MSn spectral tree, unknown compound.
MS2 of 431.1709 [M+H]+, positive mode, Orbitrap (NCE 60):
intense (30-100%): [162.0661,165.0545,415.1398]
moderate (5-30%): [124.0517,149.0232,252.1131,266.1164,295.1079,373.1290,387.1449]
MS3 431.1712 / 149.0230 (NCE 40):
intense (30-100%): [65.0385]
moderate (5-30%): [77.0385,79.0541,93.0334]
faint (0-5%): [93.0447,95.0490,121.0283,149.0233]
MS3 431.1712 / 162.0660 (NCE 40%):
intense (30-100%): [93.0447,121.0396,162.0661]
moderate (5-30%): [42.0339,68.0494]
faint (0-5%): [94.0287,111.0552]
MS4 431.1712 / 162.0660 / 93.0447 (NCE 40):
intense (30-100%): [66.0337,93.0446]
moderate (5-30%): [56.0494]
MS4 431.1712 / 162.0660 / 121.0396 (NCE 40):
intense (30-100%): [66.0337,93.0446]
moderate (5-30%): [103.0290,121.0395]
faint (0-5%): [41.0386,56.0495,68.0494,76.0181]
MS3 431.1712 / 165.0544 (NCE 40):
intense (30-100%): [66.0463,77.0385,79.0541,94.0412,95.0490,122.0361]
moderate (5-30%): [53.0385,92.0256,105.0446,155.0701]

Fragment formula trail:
C24H23N4O4+, minus C16H18N4O gives C8H5O3+
C24H23N4O4+, minus C16H15NO3 gives C8H8N3O+, minus C2H3N gives C6H5N2O+
C24H23N4O4+, minus C15H14N4O gives C9H9O3+
1. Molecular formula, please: C24H22N4O4
2. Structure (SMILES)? COc1ccc(C(=O)Nc2ccc(-n3c(C)nc4ncccc4c3=O)cc2C)cc1OC
